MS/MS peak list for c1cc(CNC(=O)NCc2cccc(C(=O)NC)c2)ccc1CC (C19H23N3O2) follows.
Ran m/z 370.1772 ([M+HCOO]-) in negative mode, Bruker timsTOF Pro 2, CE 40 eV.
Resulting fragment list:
strong (>30%): 104.0504 106.0650 132.0458 163.0873 189.0666
medium (5-30%): 83.0485
